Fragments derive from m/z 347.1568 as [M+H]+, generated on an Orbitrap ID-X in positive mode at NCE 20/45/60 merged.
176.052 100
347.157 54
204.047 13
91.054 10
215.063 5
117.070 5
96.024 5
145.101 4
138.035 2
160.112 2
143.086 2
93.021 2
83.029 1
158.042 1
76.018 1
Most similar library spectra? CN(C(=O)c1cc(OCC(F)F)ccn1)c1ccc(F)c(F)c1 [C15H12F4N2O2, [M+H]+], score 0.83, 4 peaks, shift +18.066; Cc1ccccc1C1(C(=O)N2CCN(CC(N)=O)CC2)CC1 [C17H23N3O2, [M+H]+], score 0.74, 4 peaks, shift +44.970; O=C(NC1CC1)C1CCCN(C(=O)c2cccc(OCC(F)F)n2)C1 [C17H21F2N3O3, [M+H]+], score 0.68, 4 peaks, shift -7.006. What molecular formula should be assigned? C19H20F2N2O2. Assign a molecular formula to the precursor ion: C19H21F2N2O2+. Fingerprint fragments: 91.054 = benzyl/tropylium. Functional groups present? amide, benzene ring, pyridine, pyrrolidine. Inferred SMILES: O=C(c1cc(OCC(F)F)ccn1)N1CCC(Cc2ccccc2)C1.
